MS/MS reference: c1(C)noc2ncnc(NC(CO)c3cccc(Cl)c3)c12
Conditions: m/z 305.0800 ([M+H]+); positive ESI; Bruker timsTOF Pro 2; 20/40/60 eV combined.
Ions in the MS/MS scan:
+++, > 30 %: 305.080 [C14H14ClN4O2+],151.062,137.016 [C8H6Cl+],107.025
++, 5–30 %: 274.038 [C13H9ClN3O2+],261.043,155.027 [C8H8ClO+],124.051,119.050 [C8H7O+],102.047 [C8H6+],101.039 [C8H5+],91.055 [C7H7+],82.029,79.029
+, ≤ 5 %: 287.070 [C14H12ClN4O+],246.043,220.017,125.016 [C7H6Cl+],113.016 [C6H6Cl+],81.045
Collision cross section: 170.4
